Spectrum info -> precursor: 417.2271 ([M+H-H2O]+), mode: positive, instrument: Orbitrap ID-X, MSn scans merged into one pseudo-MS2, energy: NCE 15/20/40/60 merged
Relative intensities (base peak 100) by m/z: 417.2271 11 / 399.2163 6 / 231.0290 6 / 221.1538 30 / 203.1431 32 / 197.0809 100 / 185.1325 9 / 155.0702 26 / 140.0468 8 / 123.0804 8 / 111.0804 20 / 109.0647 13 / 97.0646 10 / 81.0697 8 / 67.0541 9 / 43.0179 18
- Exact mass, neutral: 434.2305
- Annotated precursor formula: C24H33O6+
- Fragment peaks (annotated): 221.1538 C14H21O2+; 203.1431 C14H19O+; 197.0809 C10H13O4+; 155.0702 C8H11O3+; 111.0804 C7H11O+
- Precursor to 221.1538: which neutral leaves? C10H12O4
- Give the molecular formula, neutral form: C24H34O7
- Ring/double-bond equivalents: 8
- What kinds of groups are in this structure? alcohol, methoxy, epoxide
- Deduced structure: COc1c(C)c(C(C)(O)C(O)C(C)=CC(C)=CC2(C)OC(C)C3(C)OC23)oc(=O)c1C
- What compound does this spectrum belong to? Verrucosidinol
- What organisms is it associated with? Penicillium aurantiogriseum
